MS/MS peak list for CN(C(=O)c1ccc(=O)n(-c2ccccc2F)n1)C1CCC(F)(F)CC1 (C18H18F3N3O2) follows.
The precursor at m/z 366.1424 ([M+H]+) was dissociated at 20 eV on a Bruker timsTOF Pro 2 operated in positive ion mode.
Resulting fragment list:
strong (>30%): 248.083 [C12H11FN3O2+] 366.143 [C18H19F3N3O2+]
medium (5-30%): 99.060 [C6H8F+] 217.041 [C11H6FN2O2+] 346.136 [C18H18F2N3O2+]
weak (<5%): 230.072 [C12H9FN3O+]
CCS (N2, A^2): 186.0
